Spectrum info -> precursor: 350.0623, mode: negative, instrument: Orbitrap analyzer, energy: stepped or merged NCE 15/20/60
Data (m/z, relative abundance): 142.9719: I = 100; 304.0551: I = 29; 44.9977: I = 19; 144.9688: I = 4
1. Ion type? [M+HCOO]-
2. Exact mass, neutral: 305.0641
3. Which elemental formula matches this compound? C16H16ClNOS
4. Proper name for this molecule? 3-[(4-chlorophenyl)sulfanyl]-N-(4-methylphenyl)propanamide
5. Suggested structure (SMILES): Cc1ccc(NC(=O)CCSc2ccc(Cl)cc2)cc1
